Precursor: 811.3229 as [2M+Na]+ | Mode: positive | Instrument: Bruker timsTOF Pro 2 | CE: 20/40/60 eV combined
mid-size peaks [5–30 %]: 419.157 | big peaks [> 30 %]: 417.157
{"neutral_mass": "394.1675", "formula": "C18H26N4O4S"}
